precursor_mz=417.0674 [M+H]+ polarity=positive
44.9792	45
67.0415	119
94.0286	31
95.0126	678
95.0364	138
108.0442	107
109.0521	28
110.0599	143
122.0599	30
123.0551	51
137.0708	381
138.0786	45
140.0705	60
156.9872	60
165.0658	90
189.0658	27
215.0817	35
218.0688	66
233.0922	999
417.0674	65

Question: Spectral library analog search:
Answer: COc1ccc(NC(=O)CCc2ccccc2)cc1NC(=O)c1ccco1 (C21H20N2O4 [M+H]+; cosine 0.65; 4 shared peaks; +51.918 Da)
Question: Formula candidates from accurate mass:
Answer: C14H22Cl2F4O3S (-0.4 ppm), C20H17ClN2O4S (+0.9 ppm), C14H21FO9S2 (-2.4 ppm), C15H18Cl2N6O2S (+2.9 ppm), C11H18Cl2N6O7 (-3.1 ppm); 144 CHNOPSFCl formulas within 5 ppm
Question: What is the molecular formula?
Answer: C20H17ClN2O4S
Question: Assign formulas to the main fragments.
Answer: 233.0922 C12H13N2O3+, 137.0708 C7H9N2O+, 95.0126 C5H3O2+
Question: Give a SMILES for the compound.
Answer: COc1ccc(NC(=O)c2ccco2)cc1NC(=O)CSc1ccc(Cl)cc1
Question: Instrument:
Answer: Orbitrap ID-X, MSn scans merged into one pseudo-MS2
Question: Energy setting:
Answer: merged NCE 15/20/30/40/60
